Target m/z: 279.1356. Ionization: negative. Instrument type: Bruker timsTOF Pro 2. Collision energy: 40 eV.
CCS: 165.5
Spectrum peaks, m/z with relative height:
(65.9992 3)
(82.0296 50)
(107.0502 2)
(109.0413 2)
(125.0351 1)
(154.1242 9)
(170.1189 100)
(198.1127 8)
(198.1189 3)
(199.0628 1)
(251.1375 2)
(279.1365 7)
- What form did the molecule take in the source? [M-H]-
- what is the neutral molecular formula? C14H20N2O4
- What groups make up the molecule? carboxylic acid, amide, piperidine
- Deduced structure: Cc1ocnc1C(=O)N1CCCC(C(C)(C)C(=O)O)C1
- What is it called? 2-methyl-2-[1-(5-methyl-1,3-oxazole-4-carbonyl)piperidin-3-yl]propanoic acid
